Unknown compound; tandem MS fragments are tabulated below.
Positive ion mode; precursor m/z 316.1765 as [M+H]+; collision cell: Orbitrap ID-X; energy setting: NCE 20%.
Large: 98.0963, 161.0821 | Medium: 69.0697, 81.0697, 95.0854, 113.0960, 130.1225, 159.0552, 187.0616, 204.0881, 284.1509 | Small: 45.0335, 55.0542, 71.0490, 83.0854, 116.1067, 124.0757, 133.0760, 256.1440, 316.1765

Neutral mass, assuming [M+H]+: 316.1765 - 1.0073 = 315.1692 Da.
Got 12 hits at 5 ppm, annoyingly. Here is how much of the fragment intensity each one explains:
C16H29NOS2 +0.5 ppm, 78%
C16H21N5O2 -1.0 ppm, 100%
C13H22FN5O3 -4.6 ppm, 71%
Unlike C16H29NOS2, C16H21N5O2 can explain m/z 161.0821, namely as C8H9N4+.
On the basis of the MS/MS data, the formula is C16H21N5O2 (-1.0 ppm; 9 rings and double bonds).
Interpreting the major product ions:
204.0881 C9H10N5O+, loss of C7H12O
161.0821 C8H9N4+, loss of C8H13NO2
98.0963 C6H12N+, loss of C10H10N4O2
95.0854 C7H11+, loss of C9H11N5O2
81.0697 C6H9+, loss of C10H13N5O2
The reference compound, COCCC1(CNC(=O)Nc2cccc(-n3ccnn3)c2)CC1, has the formula C16H21N5O2.
